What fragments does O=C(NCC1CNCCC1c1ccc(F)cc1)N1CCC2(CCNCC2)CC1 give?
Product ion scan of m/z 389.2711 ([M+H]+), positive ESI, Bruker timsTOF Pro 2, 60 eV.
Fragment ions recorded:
above 30% of base peak	138.1282 [C9H16N+],155.1545 [C9H19N2+],190.1030 [C12H13FN+],235.1241 [C13H16FN2O+]
5-30%	70.0655 [C4H8N+],80.0496 [C5H6N+],109.0457 [C7H6F+],123.0608 [C8H8F+],135.0610 [C9H8F+],147.0615 [C10H8F+],163.0927 [C11H12F+],192.1186 [C12H15FN+]
CCS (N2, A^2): 204.5
